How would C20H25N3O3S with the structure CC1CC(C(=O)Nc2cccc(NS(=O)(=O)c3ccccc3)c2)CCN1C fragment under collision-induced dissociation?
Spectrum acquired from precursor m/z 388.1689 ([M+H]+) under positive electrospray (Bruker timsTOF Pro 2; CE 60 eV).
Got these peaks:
high (above 30% of base peak): 96.0813 [C6H10N+],112.1126 [C7H14N+],140.1074 [C8H14NO+]
mid (5-30%): 83.0862 [C6H11+],84.0814 [C5H10N+],98.0970 [C6H12N+],107.0733 [C7H9N+],108.0732
CCS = 193.2
